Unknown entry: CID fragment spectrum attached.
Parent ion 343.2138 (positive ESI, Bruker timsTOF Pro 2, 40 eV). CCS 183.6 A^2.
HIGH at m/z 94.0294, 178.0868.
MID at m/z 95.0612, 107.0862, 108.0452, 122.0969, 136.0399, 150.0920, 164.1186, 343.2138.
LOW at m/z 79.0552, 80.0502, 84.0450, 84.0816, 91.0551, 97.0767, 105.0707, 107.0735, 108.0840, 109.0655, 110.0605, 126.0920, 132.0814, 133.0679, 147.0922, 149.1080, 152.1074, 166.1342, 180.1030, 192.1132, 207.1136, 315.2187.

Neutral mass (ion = [M+H]+): 343.2138 - 1.0073 = 342.2065 Da.
Within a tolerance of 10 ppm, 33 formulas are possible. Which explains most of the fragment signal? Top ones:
C16H27FN4O3 -0.6 ppm, 99%
C19H26N4O2 +2.8 ppm, 99%
C16H30N4O2S -7.1 ppm, 99%
C12H23FN10O +7.3 ppm, 96%
Tie-break: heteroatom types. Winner C19H26N4O2 (+2.8 ppm, RDBE 9); runner-up C16H27FN4O3 needs more element kinds.
Product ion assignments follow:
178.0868 C10H12NO2+, loss of C9H15N3
164.1186 C9H14N3+, loss of C10H13NO2
150.0920 C9H12NO+, loss of C10H15N3O
149.1080 C9H13N2+, loss of C10H14N2O2
136.0399 C7H6NO2+, loss of C12H21N3
122.0969 C8H12N+, loss of C11H15N3O2
108.0452 C6H6NO+, loss of C13H21N3O
95.0612 C5H7N2+, loss of C14H20N2O2
94.0294 C5H4NO+, loss of C14H23N3O
Matched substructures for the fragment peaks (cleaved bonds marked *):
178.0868 *C(=O)c1cc(O)nc(CC(C)C)c1
164.1186 *N1CCC(Cc2cnn(C)c2)C1
150.0920 *c1cc(O)nc(CC(C)C)c1
149.1080 *CCC(C*)Cc1cnn(C)c1
Structure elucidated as C(c1cc(C(=O)N2CCC(Cc3cnn(C)c3)C2)cc(O)n1)C(C)C; its formula is C19H26N4O2.
